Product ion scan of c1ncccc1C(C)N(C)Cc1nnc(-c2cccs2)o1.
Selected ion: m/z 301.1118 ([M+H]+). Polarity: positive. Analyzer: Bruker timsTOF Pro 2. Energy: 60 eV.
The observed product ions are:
m/z 106.0655; i 100; label C7H8N+ / m/z 78.0343; i 19; label C5H4N+ / m/z 77.0391; i 15; label C6H5+ / m/z 110.9902; i 13 / m/z 79.0546; i 7 / m/z 80.0499; i 6; label C5H6N+ / m/z 110.0064; i 3
CCS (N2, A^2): 170.0
